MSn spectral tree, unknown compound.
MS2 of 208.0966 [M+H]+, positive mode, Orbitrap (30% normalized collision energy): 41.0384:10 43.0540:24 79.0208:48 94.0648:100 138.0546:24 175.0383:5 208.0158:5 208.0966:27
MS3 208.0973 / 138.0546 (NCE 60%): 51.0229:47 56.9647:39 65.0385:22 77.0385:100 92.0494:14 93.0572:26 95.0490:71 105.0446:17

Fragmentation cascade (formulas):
C11H14NO3+, minus C4H6O gives C7H8NO2+
Molecular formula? C11H13NO3
Structure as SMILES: CC(C)C(=O)Nc1ccc(C(=O)O)cc1
Compound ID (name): 4-(isobutyrylamino)benzoic acid
